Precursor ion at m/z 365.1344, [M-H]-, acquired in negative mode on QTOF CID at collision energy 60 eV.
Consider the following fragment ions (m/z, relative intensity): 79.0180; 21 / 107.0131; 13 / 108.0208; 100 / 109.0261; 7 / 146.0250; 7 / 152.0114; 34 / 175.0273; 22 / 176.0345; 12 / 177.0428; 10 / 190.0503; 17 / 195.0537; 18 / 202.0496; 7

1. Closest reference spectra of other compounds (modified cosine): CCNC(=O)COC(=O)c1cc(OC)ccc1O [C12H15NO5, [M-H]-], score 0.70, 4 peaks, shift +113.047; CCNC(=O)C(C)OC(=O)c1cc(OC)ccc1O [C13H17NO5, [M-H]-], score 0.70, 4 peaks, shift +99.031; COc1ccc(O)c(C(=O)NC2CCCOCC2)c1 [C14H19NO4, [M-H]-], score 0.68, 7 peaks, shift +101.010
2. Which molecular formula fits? C17H22N2O7
3. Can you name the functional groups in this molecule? carboxylic acid, amide, phenol, methoxy, benzene ring, morpholine
4. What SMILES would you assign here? C(C1CN(C(=O)c2cc(OC)ccc2O)CCO1)N(CC(=O)O)C(C)=O
